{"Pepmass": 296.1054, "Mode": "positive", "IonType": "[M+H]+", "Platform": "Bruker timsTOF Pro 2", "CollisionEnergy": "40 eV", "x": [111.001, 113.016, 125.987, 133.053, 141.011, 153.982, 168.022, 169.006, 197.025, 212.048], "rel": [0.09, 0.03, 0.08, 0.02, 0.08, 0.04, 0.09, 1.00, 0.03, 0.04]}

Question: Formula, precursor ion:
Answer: C15H19ClNO3+
Question: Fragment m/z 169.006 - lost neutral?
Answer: C7H13NO
Question: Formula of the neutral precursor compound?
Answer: C15H18ClNO3
Question: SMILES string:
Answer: c1(OC)cc(Cl)ccc1C(=O)N1CCOCC1C1CC1
